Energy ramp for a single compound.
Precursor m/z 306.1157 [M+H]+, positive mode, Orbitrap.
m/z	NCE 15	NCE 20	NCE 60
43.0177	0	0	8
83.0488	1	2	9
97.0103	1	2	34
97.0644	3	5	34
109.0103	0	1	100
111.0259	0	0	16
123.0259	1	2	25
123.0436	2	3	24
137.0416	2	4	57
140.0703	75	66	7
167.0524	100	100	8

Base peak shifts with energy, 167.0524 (C9H11OS+) first, then 109.0103 (C6H5S+) at the top of the ramp.
Fragments: 167.0524 C9H11OS+; 140.0703 C7H10NO2+; 137.0416 C8H9S+; 123.0436 C7H7O2+; 123.0259 C7H7S+; 111.0259 C6H7S+; 109.0103 C6H5S+; 97.0644 C6H9O+
Formula: C16H19NO3S
Smiles: Cc1cc(C(=O)NC2(c3cccs3)CCOCC2)c(C)o1
